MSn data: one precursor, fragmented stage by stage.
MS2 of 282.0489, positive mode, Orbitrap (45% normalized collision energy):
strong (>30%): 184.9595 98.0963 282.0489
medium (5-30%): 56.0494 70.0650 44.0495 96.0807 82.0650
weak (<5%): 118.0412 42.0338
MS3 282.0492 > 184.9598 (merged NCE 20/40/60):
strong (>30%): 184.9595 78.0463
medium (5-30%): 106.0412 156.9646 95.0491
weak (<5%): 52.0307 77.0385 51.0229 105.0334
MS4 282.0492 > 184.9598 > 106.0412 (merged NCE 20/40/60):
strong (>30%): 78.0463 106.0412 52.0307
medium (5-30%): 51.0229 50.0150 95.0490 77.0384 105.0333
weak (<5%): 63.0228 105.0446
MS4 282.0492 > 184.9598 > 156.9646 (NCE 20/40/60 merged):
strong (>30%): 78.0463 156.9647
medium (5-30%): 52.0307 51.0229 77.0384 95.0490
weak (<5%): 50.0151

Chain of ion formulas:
C13H17BrNO+ -(C6H11N)-> C7H6BrO+ -(Br)-> C7H6O+
C13H17BrNO+ -(C6H11N)-> C7H6BrO+ -(CO)-> C6H6Br+
Question: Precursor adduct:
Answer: [M+H]+
Question: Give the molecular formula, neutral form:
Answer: C13H16BrNO
Question: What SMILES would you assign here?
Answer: Brc1ccc2c(c1)CCC1(CCNCC1)O2
